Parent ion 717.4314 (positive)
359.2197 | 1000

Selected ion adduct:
[2M+H]+
Suggest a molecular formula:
C18H26N6O2
MS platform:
Bruker timsTOF Pro 2
CE:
20 eV
Collision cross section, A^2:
260.6
